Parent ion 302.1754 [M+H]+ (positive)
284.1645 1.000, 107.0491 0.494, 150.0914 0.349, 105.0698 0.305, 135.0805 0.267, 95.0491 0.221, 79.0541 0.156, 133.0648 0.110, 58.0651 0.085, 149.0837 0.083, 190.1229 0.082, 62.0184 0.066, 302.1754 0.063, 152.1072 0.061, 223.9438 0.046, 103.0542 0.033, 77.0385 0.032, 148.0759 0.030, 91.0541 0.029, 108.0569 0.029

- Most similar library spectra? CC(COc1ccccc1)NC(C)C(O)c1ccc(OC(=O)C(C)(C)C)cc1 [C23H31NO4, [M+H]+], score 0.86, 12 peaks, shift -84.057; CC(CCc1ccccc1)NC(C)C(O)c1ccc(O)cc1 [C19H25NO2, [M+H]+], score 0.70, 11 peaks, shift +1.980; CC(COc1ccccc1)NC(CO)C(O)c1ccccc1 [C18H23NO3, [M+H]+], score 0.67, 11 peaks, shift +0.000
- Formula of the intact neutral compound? C18H23NO3
- Fragment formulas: 284.1645 C18H22NO2+; 150.0914 C9H12NO+; 135.0805 C9H11O+; 107.0491 C7H7O+; 105.0698 C8H9+
- Functional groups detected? phenol, alcohol, secondary amine, benzene ring
- Compound: isoxsuprine
- What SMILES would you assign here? CC(COc1ccccc1)NC(C)C(O)c1ccc(O)cc1
- MS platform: Orbitrap ID-X, MSn scans merged into one pseudo-MS2
- Energy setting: merged NCE 15/20/30/40/60
